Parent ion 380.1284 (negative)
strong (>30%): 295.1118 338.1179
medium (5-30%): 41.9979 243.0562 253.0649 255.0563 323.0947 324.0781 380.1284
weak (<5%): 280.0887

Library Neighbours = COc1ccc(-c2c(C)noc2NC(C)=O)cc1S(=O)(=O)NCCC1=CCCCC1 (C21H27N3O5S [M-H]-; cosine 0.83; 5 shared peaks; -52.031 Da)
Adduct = [M-H]-
Candidate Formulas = C17H23N3O5S (-0.4 ppm), C11H22F3N3O8 (-0.6 ppm), C16H29FNO2PS2 (-1.2 ppm); 58 CHNOPSFCl formulas within 5 ppm
Formula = C17H23N3O5S
Groups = amide; methoxy; sulfonamide; benzene ring
Smiles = COc1ccc(-c2c(C)noc2NC(C)=O)cc1S(=O)(=O)NC(C)(C)C
Name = N-{4-[3-(TERT-BUTYLSULFAMOYL)-4-METHOXYPHENYL]-3-METHYL-1,2-OXAZOL-5-YL}ACETAMIDE
Instrument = Orbitrap ID-X
Collision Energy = NCE 30%
